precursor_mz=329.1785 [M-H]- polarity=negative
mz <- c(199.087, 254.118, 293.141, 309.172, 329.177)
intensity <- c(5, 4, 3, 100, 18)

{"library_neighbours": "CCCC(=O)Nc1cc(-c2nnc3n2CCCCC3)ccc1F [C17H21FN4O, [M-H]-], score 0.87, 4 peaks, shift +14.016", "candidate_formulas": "C18H23FN4O (+0.6 ppm), C17H30O4S (-2.1 ppm), C21H22N4 (+4.0 ppm), C10H22N10O3 (-5.6 ppm); 31 CHNOPSFCl formulas within 10 ppm", "formula": "C18H23FN4O", "neutral_losses": "FH (hydrogen fluoride) to 309.172", "smiles": "n1nc(-c2ccc(F)c(NC(=O)CC(C)C)c2)n2c1CCCCC2", "instrument": "Bruker timsTOF Pro 2", "collision_energy": "stepped 20/40/60 eV", "ccs": "195.2"}
